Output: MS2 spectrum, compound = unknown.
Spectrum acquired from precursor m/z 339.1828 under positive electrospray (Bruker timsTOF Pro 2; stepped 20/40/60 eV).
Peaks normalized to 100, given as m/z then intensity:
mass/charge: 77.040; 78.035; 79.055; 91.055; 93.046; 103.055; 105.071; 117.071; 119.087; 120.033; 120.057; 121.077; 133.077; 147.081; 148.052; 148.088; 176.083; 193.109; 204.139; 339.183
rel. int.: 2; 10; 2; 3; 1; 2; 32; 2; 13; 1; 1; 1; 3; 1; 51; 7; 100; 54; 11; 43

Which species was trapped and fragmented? [M+H]+
Which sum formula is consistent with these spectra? C19H22N4O2
Which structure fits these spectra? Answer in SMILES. c12ccccn1c(=O)n(CCCNC(=O)CCc1ccc(C)cc1)n2
